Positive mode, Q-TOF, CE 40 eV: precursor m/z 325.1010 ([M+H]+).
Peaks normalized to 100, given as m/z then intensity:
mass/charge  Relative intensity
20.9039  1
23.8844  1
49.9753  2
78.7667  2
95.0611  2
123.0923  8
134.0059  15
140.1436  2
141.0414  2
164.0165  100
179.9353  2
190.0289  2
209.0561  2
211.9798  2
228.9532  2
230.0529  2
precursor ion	C18H17N2O2S+
fragments	164.0165 C8H6NOS+; 134.0059 C7H4NS+
formula	C18H16N2O2S
groups	amide, benzene ring, pyridine, thiophene
smiles	O=C(Cn1ccc2ccsc2c1=O)N1CCCc2ccccc21
